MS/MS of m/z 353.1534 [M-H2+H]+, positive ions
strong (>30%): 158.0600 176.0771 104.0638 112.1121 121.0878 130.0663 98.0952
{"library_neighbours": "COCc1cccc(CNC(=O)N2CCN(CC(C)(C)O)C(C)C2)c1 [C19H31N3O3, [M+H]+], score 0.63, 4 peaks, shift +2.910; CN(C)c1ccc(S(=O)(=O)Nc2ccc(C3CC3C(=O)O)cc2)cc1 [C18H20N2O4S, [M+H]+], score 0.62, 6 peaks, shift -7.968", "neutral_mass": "354.1613", "candidate_formulas": "C17H26N2O4S (+1.3 ppm), C15H28F2N2OS2 (+1.9 ppm), C11H27N6O3PS (+4.2 ppm), C17H26F4OS (-6.4 ppm), C20H28ClFS (+9.4 ppm); 60 CHNOPSFCl formulas within 10 ppm", "formula": "C17H26N2O4S", "fragments": "158.0600 C10H8NO+; 130.0663 C9H8N+; 112.1121 C7H14N+; 98.0952 C6H12N+", "smiles": "CCC1CCN(S(=O)(=O)N(C)c2cccc(CCC(=O)O)c2)CC1", "instrument": "Bruker timsTOF Pro 2", "collision_energy": "40 eV", "ccs": "187.0"}
